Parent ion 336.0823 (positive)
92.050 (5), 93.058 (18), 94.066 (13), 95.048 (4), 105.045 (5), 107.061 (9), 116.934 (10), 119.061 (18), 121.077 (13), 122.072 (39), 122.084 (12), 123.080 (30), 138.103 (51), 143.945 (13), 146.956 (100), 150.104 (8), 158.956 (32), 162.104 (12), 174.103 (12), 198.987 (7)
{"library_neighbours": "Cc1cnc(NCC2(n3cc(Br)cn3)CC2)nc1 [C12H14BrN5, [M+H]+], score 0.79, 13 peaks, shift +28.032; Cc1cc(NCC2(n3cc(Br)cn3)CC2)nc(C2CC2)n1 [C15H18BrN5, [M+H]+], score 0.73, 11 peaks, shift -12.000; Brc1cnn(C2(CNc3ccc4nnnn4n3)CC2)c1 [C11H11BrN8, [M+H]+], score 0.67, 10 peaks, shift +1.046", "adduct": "[M+H]+", "neutral_mass": "335.0746", "formula": "C14H18BrN5", "smiles": "CC(C)c1nccc(NCC2(n3cc(Br)cn3)CC2)n1", "instrument": "Bruker timsTOF Pro 2", "collision_energy": "60 eV", "ccs": "175.8"}
